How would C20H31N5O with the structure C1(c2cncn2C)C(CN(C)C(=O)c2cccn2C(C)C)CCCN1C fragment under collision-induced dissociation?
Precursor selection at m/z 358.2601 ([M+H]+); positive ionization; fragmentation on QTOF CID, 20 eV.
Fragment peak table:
# BIG PEAKS
192.150 / 358.261
# MID-SIZE PEAKS
110.097 / 122.098 / 136.077 / 327.219
# SMALL PEAKS
179.119 / 276.208
